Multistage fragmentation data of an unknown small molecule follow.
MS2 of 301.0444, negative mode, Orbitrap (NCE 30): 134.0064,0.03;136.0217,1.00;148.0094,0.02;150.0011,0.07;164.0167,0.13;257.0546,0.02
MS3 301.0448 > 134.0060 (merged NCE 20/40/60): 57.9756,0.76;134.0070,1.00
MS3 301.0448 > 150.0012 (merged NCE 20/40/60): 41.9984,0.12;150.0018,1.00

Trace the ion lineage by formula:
C15H10FN2O2S- -(C8H6FNO2)-> C7H4NS-
C15H10FN2O2S- -(C8H6FNO)-> C7H4NOS-
Q: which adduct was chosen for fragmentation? [M-H]-. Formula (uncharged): C15H11FN2O2S. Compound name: N-(3-fluorophenyl)-2-(2-oxo-1,3-benzothiazol-3(2H)-yl)acetamide. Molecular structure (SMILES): N(C(=O)Cn1c(=O)sc2ccccc21)c1cccc(F)c1.
